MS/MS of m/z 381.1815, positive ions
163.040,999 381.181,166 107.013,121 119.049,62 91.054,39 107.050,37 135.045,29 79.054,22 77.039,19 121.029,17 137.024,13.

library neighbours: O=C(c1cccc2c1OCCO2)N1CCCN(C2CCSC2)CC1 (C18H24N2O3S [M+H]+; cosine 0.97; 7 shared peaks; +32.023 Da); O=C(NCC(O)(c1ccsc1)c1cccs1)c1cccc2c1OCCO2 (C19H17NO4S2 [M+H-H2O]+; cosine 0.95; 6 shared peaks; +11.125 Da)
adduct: [M+H]+
formula: C22H24N2O4
fragments: 163.040 C9H7O3+; 119.049 C8H7O+; 107.050 C7H7O+; 107.013 C6H3O2+; 91.054 C7H7+
rdbe: 12
name: 1-(2,3-dihydro-1,4-benzodioxine-5-carbonyl)-4-(3-methylbenzoyl)-1,4-diazepane
smiles: Cc1cccc(C(=O)N2CCCN(C(=O)c3cccc4c3OCCO4)CC2)c1
instrument: Bruker timsTOF Pro 2
collision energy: 20/40/60 eV combined
ccs: 187.3
